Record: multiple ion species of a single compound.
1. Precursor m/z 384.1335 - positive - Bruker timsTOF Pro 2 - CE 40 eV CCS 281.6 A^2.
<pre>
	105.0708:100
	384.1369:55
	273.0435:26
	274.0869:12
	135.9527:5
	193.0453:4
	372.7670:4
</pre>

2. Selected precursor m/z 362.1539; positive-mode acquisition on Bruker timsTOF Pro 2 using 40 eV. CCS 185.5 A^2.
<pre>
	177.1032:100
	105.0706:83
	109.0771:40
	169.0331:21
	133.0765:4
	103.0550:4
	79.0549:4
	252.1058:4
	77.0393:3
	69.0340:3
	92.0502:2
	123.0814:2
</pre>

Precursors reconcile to 361.1443 from 384.1335 as [M+Na]+, 361.1466 from 362.1539 as [M+H]+.
Question: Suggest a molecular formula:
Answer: C18H23N3O3S
Question: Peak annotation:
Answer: from the [M+H]+ precursor, 177.1032 C10H13N2O+; 169.0331 C8H9O2S+; 133.0765 C8H9N2+; 109.0771 C6H9N2+; 105.0706 C8H9+
Question: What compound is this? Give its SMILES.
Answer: Cc1ccc(S(=O)(=O)NC2(c3noc(C4CC4)n3)CCCC2)cc1C
